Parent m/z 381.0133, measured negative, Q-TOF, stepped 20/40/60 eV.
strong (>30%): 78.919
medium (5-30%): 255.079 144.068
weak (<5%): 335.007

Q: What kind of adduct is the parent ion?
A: [M+HCOO]-
Q: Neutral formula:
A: C11H17BrN2O3S
Q: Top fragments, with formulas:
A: 335.007 C11H16BrN2O3S-; 255.079 C11H15N2O3S-; 144.068 C6H10NO3-; 78.919 Br-
Q: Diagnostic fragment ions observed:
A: 78.919 = bromide
Q: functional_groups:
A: alcohol; methoxy; urea; thiophene; aryl bromide
Q: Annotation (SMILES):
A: COCCC(CO)NC(=O)NCc1ccc(Br)s1
